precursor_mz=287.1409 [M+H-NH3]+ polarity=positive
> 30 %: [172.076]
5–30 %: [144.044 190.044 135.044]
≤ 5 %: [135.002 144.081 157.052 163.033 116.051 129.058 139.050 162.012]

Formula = C16H21N3O3
Fragments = 172.076 C11H10NO+, 144.044 C9H6NO+
Smiles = CCn1cc(C(=O)N(CCOC)CC(N)=O)c2ccccc21
Instrument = Bruker timsTOF Pro 2
Collision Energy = 40 eV
Ccs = 165.9
